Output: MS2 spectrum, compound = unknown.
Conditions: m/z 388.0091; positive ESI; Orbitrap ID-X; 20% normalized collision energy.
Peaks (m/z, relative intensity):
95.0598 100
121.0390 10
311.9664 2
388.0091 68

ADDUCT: [M+H]+
NEUTRAL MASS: 387.0019
PRECURSOR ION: C17H12BrFN3O2+
FRAGMENTS: 121.0390 C6H5N2O+, 95.0598 C5H7N2+
FORMULA: C17H11BrFN3O2
RDBE: 13
CLASS: Organic oxygen compounds > Organooxygen compounds > Carbonyl compounds
GROUPS: amide; ketone; benzene ring; pyridine; aryl fluoride; aryl bromide
NAME: ERK5-IN-2
SMILES: Brc1cccc(F)c1C(=O)c1c[nH]c(C(=O)Nc2cccnc2)c1
